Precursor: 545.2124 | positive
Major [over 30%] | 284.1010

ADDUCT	[2M+Na]+
FORMULA	C13H15N3O3
INSTRUMENT	Bruker timsTOF Pro 2
COLLISION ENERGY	20 eV
CCS	236.0
